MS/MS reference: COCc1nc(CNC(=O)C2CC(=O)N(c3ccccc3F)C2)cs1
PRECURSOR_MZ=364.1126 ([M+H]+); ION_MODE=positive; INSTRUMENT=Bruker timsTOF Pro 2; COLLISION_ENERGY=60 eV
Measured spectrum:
(200.075 132)
(199.068 76)
(188.075 78)
(187.067 62)
(178.067 80)
(150.072 97)
(150.036 48)
(142.033 256)
(136.056 999)
(135.049 180)
(130.066 57)
(127.033 266)
(124.057 891)
(122.041 378)
(112.023 49)
(109.046 268)
(98.006 107)
(95.030 74)
(83.061 76)
(77.039 167)
CCS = 178.1
